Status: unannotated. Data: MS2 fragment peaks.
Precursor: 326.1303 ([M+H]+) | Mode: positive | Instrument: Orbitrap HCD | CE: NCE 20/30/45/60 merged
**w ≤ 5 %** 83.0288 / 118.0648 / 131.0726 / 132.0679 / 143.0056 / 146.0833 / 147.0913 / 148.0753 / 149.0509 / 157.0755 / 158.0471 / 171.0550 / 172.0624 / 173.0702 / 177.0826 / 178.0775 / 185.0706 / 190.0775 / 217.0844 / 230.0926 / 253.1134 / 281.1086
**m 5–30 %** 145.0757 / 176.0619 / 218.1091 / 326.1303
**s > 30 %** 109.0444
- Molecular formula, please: C18H16FN3O2
- Detected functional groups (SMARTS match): amide; benzene ring; indole; aryl fluoride
- Output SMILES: Cc1cc2cc(NC(=O)C(=O)NCc3ccc(F)cc3)ccc2[nH]1
